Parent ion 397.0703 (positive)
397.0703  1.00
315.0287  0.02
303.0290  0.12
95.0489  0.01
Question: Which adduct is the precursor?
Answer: [M+H]+
Question: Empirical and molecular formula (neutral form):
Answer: C17H20N2O3S3
Question: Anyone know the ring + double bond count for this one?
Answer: 9
Question: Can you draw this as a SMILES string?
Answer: c1(-c2nc(C(C)(C)C)cs2)csc(S(=O)(=O)NCc2ccc(C)o2)c1
Question: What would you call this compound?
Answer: 4-(4-tert-butyl-1,3-thiazol-2-yl)-N-[(5-methylfuran-2-yl)methyl]thiophene-2-sulfonamide
Question: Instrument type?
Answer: Orbitrap ID-X
Question: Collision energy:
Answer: 15% (normalized)
